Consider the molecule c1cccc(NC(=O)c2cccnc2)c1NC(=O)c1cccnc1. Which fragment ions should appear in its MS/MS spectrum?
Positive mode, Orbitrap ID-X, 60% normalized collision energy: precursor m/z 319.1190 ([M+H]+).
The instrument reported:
51.0227; 3
65.0382; 10
78.0334; 73
79.0413; 3
80.0491; 19
93.0331; 3
96.0440; 8
106.0284; 100
169.0760; 2
197.0709; 17
240.0770; 6
301.1091; 9
